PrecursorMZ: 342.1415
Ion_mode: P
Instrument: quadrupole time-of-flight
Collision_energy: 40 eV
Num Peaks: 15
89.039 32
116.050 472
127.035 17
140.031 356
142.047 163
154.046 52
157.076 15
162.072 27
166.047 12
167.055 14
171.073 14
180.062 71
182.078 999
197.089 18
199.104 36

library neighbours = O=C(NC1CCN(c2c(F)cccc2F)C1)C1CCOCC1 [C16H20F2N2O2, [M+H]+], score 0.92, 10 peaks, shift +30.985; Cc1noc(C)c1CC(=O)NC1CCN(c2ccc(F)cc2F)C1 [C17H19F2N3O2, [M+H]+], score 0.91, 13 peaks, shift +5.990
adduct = [M+H]+
formula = C19H17F2N3O
precursor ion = C19H18F2N3O+
smiles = c1cc(N2CCC(NC(=O)Cc3ccc(C#N)cc3)C2)c(F)cc1F
